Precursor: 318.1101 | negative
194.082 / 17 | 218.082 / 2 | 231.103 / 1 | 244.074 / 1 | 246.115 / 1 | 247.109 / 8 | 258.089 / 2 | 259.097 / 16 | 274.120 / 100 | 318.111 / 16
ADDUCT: [M-H]-
FORMULA: C15H17N3O5
PRECURSOR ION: C15H16N3O5-
NEUTRAL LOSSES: CO2 (carbon dioxide) to 274.120
SMILES: COc1cc(C(=O)Nc2cnn(CC(=O)O)c2)cc(OC)c1C
NAME: 2-[4-(3,5-dimethoxy-4-methylbenzamido)-1H-pyrazol-1-yl]acetic acid
INSTRUMENT: Bruker timsTOF Pro 2
COLLISION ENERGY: 20 eV
CCS: 177.3
